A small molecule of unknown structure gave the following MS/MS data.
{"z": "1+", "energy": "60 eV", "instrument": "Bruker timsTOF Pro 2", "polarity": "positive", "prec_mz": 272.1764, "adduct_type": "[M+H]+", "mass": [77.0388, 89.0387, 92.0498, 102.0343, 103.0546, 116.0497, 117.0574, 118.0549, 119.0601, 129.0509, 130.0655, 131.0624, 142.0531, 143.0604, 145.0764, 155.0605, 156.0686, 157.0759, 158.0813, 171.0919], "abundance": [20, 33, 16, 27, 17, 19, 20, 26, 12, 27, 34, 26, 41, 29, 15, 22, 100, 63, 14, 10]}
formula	C16H21N3O
smiles	Cc1nc2ccccc2nc1CN1CCOCC1(C)C
